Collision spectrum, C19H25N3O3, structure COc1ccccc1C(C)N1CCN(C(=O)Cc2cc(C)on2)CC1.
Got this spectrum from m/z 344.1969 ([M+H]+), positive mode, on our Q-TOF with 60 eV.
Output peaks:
abundant [above 30% of base peak]: m/z 77.0388 [C6H5+],79.0545 [C6H7+],103.0549 [C8H7+],105.0705 [C8H9+],135.0813 [C9H11O+]
less abundant [5-30%]: m/z 87.0917 [C4H11N2+],91.0552 [C7H7+],120.0574
Collision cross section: 177.6
